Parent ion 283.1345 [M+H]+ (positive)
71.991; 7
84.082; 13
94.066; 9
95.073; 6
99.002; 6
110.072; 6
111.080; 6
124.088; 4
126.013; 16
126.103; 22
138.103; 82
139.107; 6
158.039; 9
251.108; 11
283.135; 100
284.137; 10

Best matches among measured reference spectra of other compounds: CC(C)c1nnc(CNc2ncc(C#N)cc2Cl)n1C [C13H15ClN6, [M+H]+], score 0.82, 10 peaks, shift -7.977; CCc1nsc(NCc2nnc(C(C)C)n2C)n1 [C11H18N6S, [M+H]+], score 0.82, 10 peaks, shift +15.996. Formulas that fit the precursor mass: C11H18N6OS (+3.3 ppm), C13H16F2N4O (-7.1 ppm), C8H22N6OS2 (-8.6 ppm), C13H19ClN4O (+8.8 ppm); 23 CHNOPSFCl formulas within 10 ppm. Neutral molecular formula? C11H18N6OS. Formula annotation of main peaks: 251.108 C10H15N6S+, 158.039 C5H8N3OS+, 138.103 C7H12N3+, 126.103 C6H12N3+, 126.013 C4H4N3S+, 124.088 C6H10N3+, 110.072 C5H8N3+, 99.002 C3H3N2S+. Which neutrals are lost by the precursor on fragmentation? CH4O (methanol) to 251.108. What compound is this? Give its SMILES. COCc1nsc(NCc2nnc(C(C)C)n2C)n1. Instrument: Bruker timsTOF Pro 2. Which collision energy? 20/40/60 eV combined.
